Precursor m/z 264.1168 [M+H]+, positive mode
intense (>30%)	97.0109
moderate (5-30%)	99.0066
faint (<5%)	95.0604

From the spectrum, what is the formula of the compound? C13H17N3OS. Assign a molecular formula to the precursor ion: C13H18N3OS+. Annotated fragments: 97.0109 C5H5S+, 95.0604 C5H7N2+. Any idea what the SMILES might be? Cn1ccnc1C1OCCC1NCc1cccs1. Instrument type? Bruker timsTOF Pro 2. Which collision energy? 40 eV. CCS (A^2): 154.6.
